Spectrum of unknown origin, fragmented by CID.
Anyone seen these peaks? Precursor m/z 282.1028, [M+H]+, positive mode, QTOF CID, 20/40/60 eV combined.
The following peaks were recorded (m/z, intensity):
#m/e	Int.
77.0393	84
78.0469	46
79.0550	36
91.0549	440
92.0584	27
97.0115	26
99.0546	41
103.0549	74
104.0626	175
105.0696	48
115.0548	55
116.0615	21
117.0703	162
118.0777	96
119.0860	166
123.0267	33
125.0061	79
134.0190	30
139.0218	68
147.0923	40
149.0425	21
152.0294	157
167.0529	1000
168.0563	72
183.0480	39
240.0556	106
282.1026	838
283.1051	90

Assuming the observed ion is [M+H]+, M is 282.1028 - 1.0073 = 281.0955 Da.
10 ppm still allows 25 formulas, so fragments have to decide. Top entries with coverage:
C8H16FN5O3S -0.9 ppm, 84%
C9H9F2N9 +2.2 ppm, 48%
C9H20N3O3PS -2.8 ppm, 80%
C11H15N5O2S +3.1 ppm, 88%
C6H15F4N5OS +7.8 ppm, 61%
Formula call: C11H15N5O2S | +3.1 ppm | RDBE 7
Here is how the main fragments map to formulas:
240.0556 C8H10N5O2S+, loss of propene (C3H6)
167.0529 C9H11OS+, loss of C2H5N5O
119.0860 C9H11+, loss of C2H5N5O2S
118.0777 C9H10+, loss of C2H6N5O2S
117.0703 C9H9+, loss of C2H7N5O2S
104.0626 C8H8+, loss of C3H8N5O2S
91.0549 C7H7+, loss of C4H9N5O2S; benzyl/tropylium
Substructures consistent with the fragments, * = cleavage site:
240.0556 *c1ccc(S(=O)(=O)Nc2nnn(C)n2)cc1
119.0860 *c1ccc(C(C)C)cc1
118.0777 *c1ccc(C(C)C)cc1
117.0703 *c1ccc(C(C)C)cc1
The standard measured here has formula C11H15N5O2S and structure CC(C)c1ccc(S(=O)(=O)Nc2nnn(C)n2)cc1.
